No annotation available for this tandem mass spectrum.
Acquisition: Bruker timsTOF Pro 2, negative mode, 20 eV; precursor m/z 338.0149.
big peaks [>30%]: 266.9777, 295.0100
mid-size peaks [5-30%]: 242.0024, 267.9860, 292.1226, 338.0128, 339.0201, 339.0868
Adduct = [M-H]-
Neutral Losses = CHNO (isocyanic acid) to 295.0100
Formula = C13H14BrN3O3
Groups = amide; imide; urea; benzene ring; aryl bromide
Smiles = Cc1cc(Br)ccc1NC(=O)CN1CCC(=O)NC1=O
